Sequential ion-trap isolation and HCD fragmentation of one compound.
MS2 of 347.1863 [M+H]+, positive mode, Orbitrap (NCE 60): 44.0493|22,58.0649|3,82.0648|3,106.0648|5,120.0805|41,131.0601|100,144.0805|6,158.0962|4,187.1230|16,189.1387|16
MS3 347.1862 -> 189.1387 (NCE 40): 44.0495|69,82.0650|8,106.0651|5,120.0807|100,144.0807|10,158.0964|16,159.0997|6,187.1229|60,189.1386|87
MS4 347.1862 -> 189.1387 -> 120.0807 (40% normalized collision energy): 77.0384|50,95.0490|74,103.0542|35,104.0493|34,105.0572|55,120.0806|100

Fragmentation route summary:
C21H23N4O+ -(C9H6N2O)-> C12H17N2+ -(C4H7N)-> C8H10N+
formula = C21H22N4O
smiles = O=C(Cc1ccc2[nH]ncc2c1)N1CC2CN(c3ccccc3)CC2C1
